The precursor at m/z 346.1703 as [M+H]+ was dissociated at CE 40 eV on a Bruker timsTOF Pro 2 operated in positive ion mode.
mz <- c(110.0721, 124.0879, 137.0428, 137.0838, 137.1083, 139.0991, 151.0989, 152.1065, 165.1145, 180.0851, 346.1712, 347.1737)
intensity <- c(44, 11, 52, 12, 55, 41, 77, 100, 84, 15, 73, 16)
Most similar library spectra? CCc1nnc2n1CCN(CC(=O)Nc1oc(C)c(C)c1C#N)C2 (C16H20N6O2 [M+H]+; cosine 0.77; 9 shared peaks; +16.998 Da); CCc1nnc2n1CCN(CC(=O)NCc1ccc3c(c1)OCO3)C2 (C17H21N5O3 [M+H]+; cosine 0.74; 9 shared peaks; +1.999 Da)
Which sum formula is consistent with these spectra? C17H23N5OS
MS2 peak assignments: 165.1145 C8H13N4+, 152.1065 C9H14NO+, 151.0989 C7H11N4+, 139.0991 C6H11N4+, 137.1083 C8H13N2+, 137.0838 C6H9N4+, 137.0428 C8H9S+, 110.0721 C5H8N3+
Structure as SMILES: CCc1nnc2n1CCN(CC(=O)N1CCCC1c1cccs1)C2
Title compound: 2-{3-ethyl-5H,6H,7H,8H-[1,2,4]triazolo[4,3-a]pyrazin-7-yl}-1-[2-(thiophen-2-yl)pyrrolidin-1-yl]ethan-1-one
